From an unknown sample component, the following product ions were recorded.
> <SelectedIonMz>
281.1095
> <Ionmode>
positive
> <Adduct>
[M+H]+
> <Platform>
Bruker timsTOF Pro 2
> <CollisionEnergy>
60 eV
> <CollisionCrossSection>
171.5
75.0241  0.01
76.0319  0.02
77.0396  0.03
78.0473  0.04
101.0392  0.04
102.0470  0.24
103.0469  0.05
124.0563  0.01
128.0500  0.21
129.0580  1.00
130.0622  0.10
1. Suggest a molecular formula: C17H13FN2O
2. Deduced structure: Cc1ccc(F)c(NC(=O)c2ccc3ncccc3c2)c1
3. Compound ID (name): N-(2-fluoro-5-methylphenyl)quinoline-6-carboxamide
